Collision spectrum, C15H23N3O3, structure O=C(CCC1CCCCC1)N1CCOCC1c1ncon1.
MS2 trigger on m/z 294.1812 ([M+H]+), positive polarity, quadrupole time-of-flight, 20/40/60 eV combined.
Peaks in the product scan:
67.0546 6
69.0704 3
77.0388 12
79.0547 24
86.0603 92
91.0546 5
93.0702 23
95.0858 7
121.1015 49
139.1122 5
156.0772 100
294.1813 6
CCS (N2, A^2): 171.3
